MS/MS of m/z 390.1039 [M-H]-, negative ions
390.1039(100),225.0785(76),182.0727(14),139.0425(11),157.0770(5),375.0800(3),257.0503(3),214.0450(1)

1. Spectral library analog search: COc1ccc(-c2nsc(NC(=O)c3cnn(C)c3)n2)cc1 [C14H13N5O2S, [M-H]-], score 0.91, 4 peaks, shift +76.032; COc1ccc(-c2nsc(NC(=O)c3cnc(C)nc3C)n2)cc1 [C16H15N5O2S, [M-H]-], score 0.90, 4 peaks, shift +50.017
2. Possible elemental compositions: C20H17N5O2S (+2.3 ppm), C11H20F3N5O5S (-6.5 ppm), C9H14F5N9O3 (-7.2 ppm), C20H14FN5O3 (+7.9 ppm), C20H20F2NO3P (-9.5 ppm); 141 CHNOPSFCl formulas within 10 ppm
3. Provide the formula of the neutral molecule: C20H17N5O2S
4. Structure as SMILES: c1cccc(-c2nn(C)cc2C(=O)Nc2nc(-c3ccc(OC)cc3)ns2)c1
5. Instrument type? Bruker timsTOF Pro 2
6. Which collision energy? 20/40/60 eV combined
7. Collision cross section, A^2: 204.6
